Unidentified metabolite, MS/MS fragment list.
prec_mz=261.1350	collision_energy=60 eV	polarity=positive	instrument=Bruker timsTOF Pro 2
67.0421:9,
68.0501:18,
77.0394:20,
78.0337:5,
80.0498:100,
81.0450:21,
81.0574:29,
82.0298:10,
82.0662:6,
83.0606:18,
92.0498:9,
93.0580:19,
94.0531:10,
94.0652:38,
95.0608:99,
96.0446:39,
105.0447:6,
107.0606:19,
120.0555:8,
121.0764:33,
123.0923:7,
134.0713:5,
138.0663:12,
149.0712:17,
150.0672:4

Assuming [M+H]+, subtracting the adduct gives 261.1350 - 1.0073 = 260.1277 Da for the neutral.
10 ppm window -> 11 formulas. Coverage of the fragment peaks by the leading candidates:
C13H16N4O2 +1.5 ppm, 100%
C8H17ClN8 +4.8 ppm, 95%
C11H21N2O3P -4.8 ppm, 94%
Peak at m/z 82.0298: consistent with C4H4NO+ from C13H16N4O2, impossible for C8H17ClN8.
Chosen: C13H16N4O2. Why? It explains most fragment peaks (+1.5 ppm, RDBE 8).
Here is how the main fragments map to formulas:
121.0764 C7H9N2+, loss of C6H8N2O2
107.0606 C6H7N2+, loss of C7H10N2O2
96.0446 C5H6NO+, loss of C8H11N3O
95.0608 C5H7N2+, loss of C8H10N2O2
93.0580 C6H7N+, loss of C7H10N3O2
83.0606 C4H7N2+, loss of C9H10N2O2
81.0450 C4H5N2+, loss of C9H12N2O2
80.0498 C5H6N+, loss of C8H11N3O2
68.0501 C4H6N+, loss of C9H11N3O2
Fragment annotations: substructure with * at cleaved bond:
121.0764 *c1cc(C2CC2)n(C)n1
107.0606 *c1cc(C2CC2)n(*)n1
96.0446 *Cc1cc(C)no1
83.0606 *c1cc(*)n(C)n1
The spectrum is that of 5-cyclopropyl-1-methyl-N-[(3-methyl-1,2-oxazol-5-yl)methyl]-1H-pyrazole-3-carboxamide, C13H16N4O2, SMILES Cc1cc(CNC(=O)c2cc(C3CC3)n(C)n2)on1.
